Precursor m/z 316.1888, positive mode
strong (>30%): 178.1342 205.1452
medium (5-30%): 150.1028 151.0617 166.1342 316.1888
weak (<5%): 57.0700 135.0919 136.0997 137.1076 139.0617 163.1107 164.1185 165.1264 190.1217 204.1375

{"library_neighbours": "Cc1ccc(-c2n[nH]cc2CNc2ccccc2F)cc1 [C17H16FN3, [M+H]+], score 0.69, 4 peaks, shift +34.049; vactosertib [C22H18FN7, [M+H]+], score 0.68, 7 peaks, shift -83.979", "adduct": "[M+H]+", "neutral_mass": "315.1808", "candidate_formulas": "C15H21N7O (+2.4 ppm), C11H26FN3O6 (+3.0 ppm), C14H26ClN5O (-3.4 ppm); 9 CHNOPSFCl formulas within 5 ppm", "formula": "C15H21N7O", "precursor_ion": "C15H22N7O+", "fragments": "178.1342 C10H16N3+; 166.1342 C9H16N3+; 151.0617 C6H7N4O+; 150.1028 C8H12N3+; 137.1076 C8H13N2+", "smiles": "CN(Cc1nnc2n1CCNC2=O)c1ccnc(C(C)(C)C)n1", "instrument": "Orbitrap ID-X", "collision_energy": "NCE 45"}
